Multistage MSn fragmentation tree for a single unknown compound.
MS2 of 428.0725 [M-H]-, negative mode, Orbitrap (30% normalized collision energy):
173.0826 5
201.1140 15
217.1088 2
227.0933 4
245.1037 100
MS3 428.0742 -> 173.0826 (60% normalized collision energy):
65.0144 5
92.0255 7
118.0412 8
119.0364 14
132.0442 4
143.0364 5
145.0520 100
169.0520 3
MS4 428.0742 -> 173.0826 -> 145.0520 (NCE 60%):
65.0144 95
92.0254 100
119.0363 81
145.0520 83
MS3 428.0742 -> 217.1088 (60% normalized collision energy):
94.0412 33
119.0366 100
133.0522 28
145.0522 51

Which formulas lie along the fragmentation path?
C19H19BrN5O2- -(C10H10BrNO2)-> C9H9N4- -(C2H4)-> C7H5N4-
C19H19BrN5O2- -(C8H6BrNO)-> C11H13N4O-
1. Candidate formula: C19H20BrN5O2
2. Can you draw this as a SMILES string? O=C(Nc1cncnc1N1CCCC1)C1CC(=O)N(c2cccc(Br)c2)C1
